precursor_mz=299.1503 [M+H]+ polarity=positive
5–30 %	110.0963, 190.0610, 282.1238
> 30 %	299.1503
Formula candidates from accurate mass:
C16H18N4O2 (+0.2 ppm), C13H22ClF3N2 (+2.2 ppm), C8H22N6O4S (+2.3 ppm), C11H19ClN8 (+3.0 ppm), C15H22O6 (+4.6 ppm); 14 CHNOPSFCl formulas within 5 ppm
Elemental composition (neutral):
C16H18N4O2
Which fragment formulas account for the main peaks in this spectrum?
282.1238 C16H16N3O2+; 190.0610 C9H8N3O2+; 110.0963 C7H12N+
Losses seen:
H3N (ammonia) to 282.1238
SMILES:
O=C(NC12CCCC1NCC2)c1coc(-c2ccccn2)n1
MS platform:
Orbitrap ID-X
Collision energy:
20% (normalized)
